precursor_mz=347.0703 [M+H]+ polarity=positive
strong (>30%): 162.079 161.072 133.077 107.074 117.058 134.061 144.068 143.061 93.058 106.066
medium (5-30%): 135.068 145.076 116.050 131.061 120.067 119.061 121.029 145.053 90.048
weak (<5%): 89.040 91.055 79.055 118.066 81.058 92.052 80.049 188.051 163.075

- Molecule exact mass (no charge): 346.0623
- Which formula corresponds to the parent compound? C16H14N2O5S
- Main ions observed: 162.079 C9H10N2O+; 161.072 C9H9N2O+; 133.077 C8H9N2+
- What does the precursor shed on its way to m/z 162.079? C7H5O4S
- Best-matching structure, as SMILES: O=C1CCc2cc(NS(=O)(=O)c3ccc(C(=O)O)cc3)ccc2N1
- Instrument: Bruker timsTOF Pro 2
- Collision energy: 60 eV
- Collision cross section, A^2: 189.3
